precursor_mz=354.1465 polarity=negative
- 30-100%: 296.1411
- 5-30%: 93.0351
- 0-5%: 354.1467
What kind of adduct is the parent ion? [M-H]-
Monoisotopic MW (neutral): 355.1532
What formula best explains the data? C19H21N3O4
Top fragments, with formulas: 296.1411 C17H18N3O2-, 93.0351 C6H5O-
Unsaturation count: 11
Output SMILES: O=C(O)COc1ccc(C(=O)NC2CCN(c3ccccn3)CC2)cc1
Name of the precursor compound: 2-(4-{[1-(pyridin-2-yl)piperidin-4-yl]carbamoyl}phenoxy)acetic acid
MS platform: Bruker timsTOF Pro 2
CE: stepped 20/40/60 eV
CCS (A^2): 194.2
